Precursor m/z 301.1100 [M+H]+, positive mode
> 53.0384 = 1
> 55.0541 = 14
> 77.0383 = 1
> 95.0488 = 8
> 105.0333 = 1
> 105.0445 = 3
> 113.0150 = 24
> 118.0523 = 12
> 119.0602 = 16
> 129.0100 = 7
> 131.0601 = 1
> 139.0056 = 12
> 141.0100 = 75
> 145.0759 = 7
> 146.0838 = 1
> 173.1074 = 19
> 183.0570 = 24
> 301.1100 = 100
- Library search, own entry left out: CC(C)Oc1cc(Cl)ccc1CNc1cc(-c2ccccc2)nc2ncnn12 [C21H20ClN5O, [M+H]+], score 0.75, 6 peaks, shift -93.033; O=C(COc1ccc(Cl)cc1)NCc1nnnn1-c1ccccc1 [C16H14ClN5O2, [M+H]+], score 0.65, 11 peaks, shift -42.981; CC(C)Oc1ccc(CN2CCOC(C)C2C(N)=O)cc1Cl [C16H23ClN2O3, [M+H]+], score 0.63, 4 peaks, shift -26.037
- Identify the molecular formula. C17H17ClN2O
- Which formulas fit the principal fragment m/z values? 183.0570 C10H12ClO+, 173.1074 C11H13N2+, 141.0100 C7H6ClO+, 119.0602 C7H7N2+, 118.0523 C7H6N2+, 113.0150 C6H6Cl+, 95.0488 C6H7O+, 55.0541 C4H7+
- Notes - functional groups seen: benzene ring; imidazole; aryl chloride
- Elucidated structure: Clc1ccc(OCCCCn2cnc3ccccc32)cc1
- Instrument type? Orbitrap ID-X
- CE: NCE 20/45/60 merged
